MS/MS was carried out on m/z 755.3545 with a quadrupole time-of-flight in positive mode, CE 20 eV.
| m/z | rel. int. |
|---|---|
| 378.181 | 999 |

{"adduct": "[2M+H]+", "formula": "C22H23N3O3"}
